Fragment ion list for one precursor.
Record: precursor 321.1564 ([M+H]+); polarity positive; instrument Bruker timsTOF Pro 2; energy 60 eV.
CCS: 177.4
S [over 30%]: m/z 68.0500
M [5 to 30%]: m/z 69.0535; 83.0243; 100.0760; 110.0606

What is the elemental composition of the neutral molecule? C15H20N4O4
Annotated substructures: amide, methoxy, pyrrolidine
Proposed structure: Cc1noc(C)c1CC(=O)N1CC(OC)CC1c1nc(C)no1
